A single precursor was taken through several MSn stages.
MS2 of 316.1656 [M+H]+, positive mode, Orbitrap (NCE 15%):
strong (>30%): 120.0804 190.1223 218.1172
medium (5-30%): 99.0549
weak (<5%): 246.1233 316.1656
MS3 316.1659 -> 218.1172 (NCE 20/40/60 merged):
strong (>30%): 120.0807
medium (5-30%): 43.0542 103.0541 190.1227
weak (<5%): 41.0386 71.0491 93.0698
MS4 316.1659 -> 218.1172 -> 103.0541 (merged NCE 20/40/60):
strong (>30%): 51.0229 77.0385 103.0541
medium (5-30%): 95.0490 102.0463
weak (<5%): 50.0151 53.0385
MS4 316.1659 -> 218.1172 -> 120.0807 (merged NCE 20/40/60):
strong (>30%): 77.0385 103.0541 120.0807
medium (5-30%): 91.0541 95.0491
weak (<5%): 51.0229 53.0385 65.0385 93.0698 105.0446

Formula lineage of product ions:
C17H22N3O3+ -(C4H6N2O)-> C13H16NO2+ -(C5H9NO2)-> C8H7+
C17H22N3O3+ -(C4H6N2O)-> C13H16NO2+ -(C5H6O2)-> C8H10N+
Q: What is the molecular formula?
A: C17H21N3O3
Q: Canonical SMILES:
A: c1ccccc1CC(NC(=O)C(C)C)C(=O)Nc1cc(C)on1
